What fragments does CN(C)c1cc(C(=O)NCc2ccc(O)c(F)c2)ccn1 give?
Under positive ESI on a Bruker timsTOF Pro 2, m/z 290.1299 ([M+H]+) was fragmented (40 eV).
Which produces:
BIG PEAKS [> 30 %]: 125.0404 [C7H6FO+],151.0782,166.0981 | MID-SIZE PEAKS [5–30 %]: 80.0500 [C5H6N+],107.0609 [C6H7N2+],108.0686 [C6H8N2+],121.0765 [C7H9N2+],122.0480 [C6H6N2O+],122.0846,123.0558 [C6H7N2O+],123.0919 [C7H11N2+],150.0673,164.0829,178.0985,288.1160,290.1315 [C15H17FN3O2+]
